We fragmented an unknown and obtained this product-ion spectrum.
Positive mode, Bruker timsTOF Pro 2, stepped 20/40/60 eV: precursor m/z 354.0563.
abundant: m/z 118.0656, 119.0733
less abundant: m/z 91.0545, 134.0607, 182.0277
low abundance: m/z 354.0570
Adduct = [M+H]+
Formula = C16H16ClNO4S
Smiles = COc1cc(S(=O)(=O)N2CCc3ccccc32)c(OC)cc1Cl
